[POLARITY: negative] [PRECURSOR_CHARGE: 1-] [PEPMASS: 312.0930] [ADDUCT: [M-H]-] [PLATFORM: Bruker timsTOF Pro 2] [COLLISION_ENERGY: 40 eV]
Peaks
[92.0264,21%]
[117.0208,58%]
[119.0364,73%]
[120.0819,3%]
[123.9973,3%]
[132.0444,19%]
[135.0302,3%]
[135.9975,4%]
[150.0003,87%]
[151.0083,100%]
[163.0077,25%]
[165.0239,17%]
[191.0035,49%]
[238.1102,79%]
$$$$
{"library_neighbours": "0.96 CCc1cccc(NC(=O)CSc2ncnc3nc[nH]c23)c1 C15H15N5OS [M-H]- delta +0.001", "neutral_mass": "313.0997", "candidate_formulas": "C15H15N5OS (+1.7 ppm), C12H13F6N3 (-3.5 ppm), C14H20ClN3OS (-4.1 ppm), C10H21FN3O3PS (-7.2 ppm), C12H19N5OS2 (-9.0 ppm); 47 CHNOPSFCl formulas within 10 ppm", "formula": "C15H15N5OS", "smiles": "Cc1cc(C)cc(NC(=O)CSc2ncnc3nc[nH]c23)c1", "name": "N-(3,5-dimethylphenyl)-2-(7H-purin-6-ylsulfanyl)acetamide"}
